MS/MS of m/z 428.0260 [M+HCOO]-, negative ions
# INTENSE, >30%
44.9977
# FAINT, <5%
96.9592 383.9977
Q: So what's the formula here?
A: C15H15BrFN3O3
Q: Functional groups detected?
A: amide, alcohol, benzene ring, pyrrolidine, aryl fluoride, aryl bromide
Q: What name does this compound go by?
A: (3R,5R)-1-(3-bromo-5-fluorobenzoyl)-5-(5-ethyl-1,3,4-oxadiazol-2-yl)pyrrolidin-3-ol
Q: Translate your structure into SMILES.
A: CCc1nnc(C2CC(O)CN2C(=O)c2cc(F)cc(Br)c2)o1
Q: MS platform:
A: Orbitrap ID-X
Q: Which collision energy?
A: 15% (normalized)
